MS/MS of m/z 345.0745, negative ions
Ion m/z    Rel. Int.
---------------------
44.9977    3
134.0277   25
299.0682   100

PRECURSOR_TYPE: [M+HCOO]-. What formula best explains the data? C10H15F3N2O3S. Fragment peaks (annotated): 299.0682 C10H14F3N2O3S-, 134.0277 C4H8NO2S-. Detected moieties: sulfone; urea; trifluoromethyl. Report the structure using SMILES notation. O=C(NCC1(C(F)(F)F)CC1)N1CCS(=O)(=O)CC1. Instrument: Orbitrap ID-X. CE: NCE 15%.
